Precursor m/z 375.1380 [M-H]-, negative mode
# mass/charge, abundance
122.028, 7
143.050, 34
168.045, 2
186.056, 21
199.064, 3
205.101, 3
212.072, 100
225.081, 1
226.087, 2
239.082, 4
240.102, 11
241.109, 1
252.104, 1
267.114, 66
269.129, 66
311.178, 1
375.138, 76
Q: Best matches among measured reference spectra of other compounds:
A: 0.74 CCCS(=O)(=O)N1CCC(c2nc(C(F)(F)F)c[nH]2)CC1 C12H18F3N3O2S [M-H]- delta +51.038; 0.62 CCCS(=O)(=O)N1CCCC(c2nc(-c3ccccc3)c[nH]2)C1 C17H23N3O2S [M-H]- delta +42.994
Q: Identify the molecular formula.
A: C19H24N2O4S
Q: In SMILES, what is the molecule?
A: CCCS(=O)(=O)N1CCC(NC(=O)c2ccc3ccccc3c2O)CC1
Q: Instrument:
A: Bruker timsTOF Pro 2
Q: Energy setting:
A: 40 eV
Q: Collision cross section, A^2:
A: 198.1
